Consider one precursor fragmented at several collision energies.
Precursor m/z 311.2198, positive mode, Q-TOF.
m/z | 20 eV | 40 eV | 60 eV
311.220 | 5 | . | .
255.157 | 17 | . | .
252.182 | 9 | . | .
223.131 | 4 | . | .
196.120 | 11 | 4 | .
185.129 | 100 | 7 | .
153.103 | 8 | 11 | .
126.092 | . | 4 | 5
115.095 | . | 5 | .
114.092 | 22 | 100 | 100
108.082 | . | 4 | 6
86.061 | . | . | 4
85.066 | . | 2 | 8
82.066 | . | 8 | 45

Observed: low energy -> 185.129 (C9H17N2O2+) base peak; high energy -> 114.092 (C6H12NO+) base peak.
- Which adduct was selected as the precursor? [M+H]+
- Molecular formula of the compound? C14H26N6O2
- In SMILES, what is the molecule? CNC(=O)C1(COC)CCCN1Cc1nnnn1C(C)(C)C
- Compound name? 1-[(1-tert-butyl-1H-1,2,3,4-tetrazol-5-yl)methyl]-2-(methoxymethyl)-N-methylpyrrolidine-2-carboxamide
